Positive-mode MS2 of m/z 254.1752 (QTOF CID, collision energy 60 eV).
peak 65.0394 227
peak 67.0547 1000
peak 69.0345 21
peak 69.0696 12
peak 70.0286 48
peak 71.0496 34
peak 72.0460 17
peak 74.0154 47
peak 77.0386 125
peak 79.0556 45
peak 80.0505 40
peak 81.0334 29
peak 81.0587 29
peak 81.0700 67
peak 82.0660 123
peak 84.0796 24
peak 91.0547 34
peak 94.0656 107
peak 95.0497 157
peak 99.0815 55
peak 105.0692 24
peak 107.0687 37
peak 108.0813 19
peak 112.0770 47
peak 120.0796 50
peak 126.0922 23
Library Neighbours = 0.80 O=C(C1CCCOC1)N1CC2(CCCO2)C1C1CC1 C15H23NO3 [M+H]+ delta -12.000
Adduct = [M+H]+
Neutral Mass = 253.1678
Candidate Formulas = C14H23NO3 (+0.5 ppm), C12H25F2NS (+1.4 ppm), C7H23N7OS (-2.2 ppm), C11H24FNO4 (-4.0 ppm), C8H24N5O2P (+4.6 ppm); 8 CHNOPSFCl formulas within 10 ppm
Formula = C14H23NO3
Fragments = 99.0815 C6H11O+; 95.0497 C6H7O+; 94.0656 C6H8N+; 82.0660 C5H8N+; 81.0700 C6H9+; 77.0386 C6H5+; 67.0547 C5H7+; 65.0394 C5H5+
Smiles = COCC1(C(=O)N2CCOCC3(CC3)C2)CCC1
